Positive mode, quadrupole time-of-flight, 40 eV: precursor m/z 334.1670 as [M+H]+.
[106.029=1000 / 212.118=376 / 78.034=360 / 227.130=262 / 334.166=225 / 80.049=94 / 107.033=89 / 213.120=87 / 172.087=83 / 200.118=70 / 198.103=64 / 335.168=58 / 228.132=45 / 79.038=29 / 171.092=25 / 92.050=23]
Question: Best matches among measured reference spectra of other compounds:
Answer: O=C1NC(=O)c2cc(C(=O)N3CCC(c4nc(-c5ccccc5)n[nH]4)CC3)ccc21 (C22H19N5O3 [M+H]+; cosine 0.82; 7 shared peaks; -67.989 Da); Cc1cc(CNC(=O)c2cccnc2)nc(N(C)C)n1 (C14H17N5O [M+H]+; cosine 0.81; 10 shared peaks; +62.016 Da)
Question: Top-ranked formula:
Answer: C19H19N5O
Question: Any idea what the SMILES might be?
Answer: O=C(c1ccncc1)N1CCCC(c2nc(-c3ccccc3)n[nH]2)C1
